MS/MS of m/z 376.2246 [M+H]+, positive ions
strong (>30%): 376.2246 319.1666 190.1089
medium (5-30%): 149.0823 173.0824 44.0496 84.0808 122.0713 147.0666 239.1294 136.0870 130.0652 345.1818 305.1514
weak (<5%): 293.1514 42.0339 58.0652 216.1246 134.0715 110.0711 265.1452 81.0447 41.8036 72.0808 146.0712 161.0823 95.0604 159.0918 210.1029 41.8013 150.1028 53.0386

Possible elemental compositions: C21H25N7 (+0.5 ppm), C14H31F2N3O6 (-2.0 ppm), C20H35ClFNS (+2.8 ppm), C12H31ClFN7O3 (+3.3 ppm), C11H31FN7O4P (+3.7 ppm); 20 CHNOPSFCl formulas within 5 ppm
What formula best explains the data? C21H25N7
Fragment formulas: 319.1666 C18H19N6+, 190.1089 C9H12N5+, 173.0824 C9H9N4+
Degrees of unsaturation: 13
Contained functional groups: tertiary amine; benzene ring; piperazine; pyrazole; pyrimidine
Annotation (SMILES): Cc1cc(Nc2cc(N3CCN(C)CC3)nc(C=Cc3ccccc3)n2)n[nH]1
MS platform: Orbitrap ID-X
CE: stepped or merged NCE 20/45/60
